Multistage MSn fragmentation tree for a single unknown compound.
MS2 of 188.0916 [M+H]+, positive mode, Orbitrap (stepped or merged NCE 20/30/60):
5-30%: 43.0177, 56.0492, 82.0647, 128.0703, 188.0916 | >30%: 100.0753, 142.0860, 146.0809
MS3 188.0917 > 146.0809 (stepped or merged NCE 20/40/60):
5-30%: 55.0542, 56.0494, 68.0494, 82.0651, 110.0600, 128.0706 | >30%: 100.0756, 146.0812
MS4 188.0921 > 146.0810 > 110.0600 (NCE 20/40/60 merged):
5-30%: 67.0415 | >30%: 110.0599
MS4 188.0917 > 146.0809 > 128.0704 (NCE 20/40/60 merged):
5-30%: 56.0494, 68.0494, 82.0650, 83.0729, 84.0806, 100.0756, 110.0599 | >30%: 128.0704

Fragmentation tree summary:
C8H14NO4+ -(C2H2O)-> C6H12NO3+ -(H4O2)-> C6H8NO+
C8H14NO4+ -(C2H2O)-> C6H12NO3+ -(H2O)-> C6H10NO2+
Formula	C8H13NO4
Smiles	CC(=O)N1CCCC(O)(C(=O)O)C1
Name	1-acetyl-3-hydroxypiperidine-3-carboxylic acid
